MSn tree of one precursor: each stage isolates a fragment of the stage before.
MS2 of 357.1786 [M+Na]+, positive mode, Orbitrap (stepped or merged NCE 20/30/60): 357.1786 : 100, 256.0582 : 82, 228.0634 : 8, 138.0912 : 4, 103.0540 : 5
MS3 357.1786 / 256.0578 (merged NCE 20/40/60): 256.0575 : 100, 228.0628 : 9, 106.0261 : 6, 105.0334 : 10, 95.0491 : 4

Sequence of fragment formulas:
C18H26N2NaO4+, minus C6H15N gives C12H11NNaO4+
1. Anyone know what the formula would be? C18H26N2O4
2. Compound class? Carboxylic acids and derivatives / Amino acids, peptides, and analogues
3. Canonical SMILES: CCCN(CCC)C(=O)C(CCC(=O)O)NC(=O)c1ccccc1
4. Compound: proglumide
